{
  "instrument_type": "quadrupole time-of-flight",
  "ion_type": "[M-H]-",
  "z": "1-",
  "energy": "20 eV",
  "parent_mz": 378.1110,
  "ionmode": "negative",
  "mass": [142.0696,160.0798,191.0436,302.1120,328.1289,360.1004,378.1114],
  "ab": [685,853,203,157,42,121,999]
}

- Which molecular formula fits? C15H20F3N3O3S
- Give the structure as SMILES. O=C(Nc1ccc(OCC(F)(F)F)nc1)N1CCS(=O)C(C)(C)CC1
